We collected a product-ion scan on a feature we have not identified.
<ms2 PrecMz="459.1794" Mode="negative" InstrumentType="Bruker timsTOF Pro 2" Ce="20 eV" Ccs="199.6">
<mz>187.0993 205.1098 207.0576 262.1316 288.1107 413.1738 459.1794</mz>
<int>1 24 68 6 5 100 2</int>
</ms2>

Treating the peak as [M+HCOO]- leaves a neutral of 459.1794 - 44.9982 = 414.1812 Da.
Of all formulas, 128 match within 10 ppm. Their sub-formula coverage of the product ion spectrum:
C17H28Cl2N8 -0.5 ppm, 100%
C21H31ClO6 +0.7 ppm, 100%
C20H23FN6O3 -0.9 ppm, 100%
Coverage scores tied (C20H23FN6O3, C17H28Cl2N8); formula set to C20H23FN6O3 (-0.9 ppm, RDBE 12).
Interpretation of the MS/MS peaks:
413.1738 C20H22FN6O3-, loss of formic acid from the adduct (CH2O2)
288.1107 C13H14N5O3-, loss of C8H10FNO2
207.0576 C10H8FN2O2-, loss of C11H16N4O3
205.1098 C10H13N4O-, loss of C11H11FN2O4
For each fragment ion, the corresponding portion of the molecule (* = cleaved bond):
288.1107 *C(=O)NCC(=O)N1CCN(c2ncccc2C(N)=O)CC1
207.0576 *C(=O)CNC(=O)NCc1ccc(F)cc1
205.1098 *N1CCN(c2ncccc2C(N)=O)CC1
It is 2-{4-[2-({[(4-fluorophenyl)methyl]carbamoyl}amino)acetyl]piperazin-1-yl}pyridine-3-carboxamide, C20H23FN6O3; SMILES string NC(=O)c1cccnc1N1CCN(C(=O)CNC(=O)NCc2ccc(F)cc2)CC1.
